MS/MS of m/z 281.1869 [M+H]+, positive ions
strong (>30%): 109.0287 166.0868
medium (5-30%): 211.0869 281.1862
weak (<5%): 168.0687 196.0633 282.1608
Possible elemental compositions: C12H25FN2O4 (-0.8 ppm), C15H24N2O3 (+3.3 ppm), C13H21FN6 (-5.5 ppm); 14 CHNOPSFCl formulas within 10 ppm
Which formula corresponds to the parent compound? C15H24N2O3
Annotate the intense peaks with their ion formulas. 166.0868 C9H12NO2+; 109.0287 C6H5O2+
Structure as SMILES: c1cc(C(=O)N(C)CCN2CC(C)OC(C)C2)c(C)o1
Which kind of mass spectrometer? Bruker timsTOF Pro 2
Which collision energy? 20/40/60 eV combined
CCS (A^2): 165.7
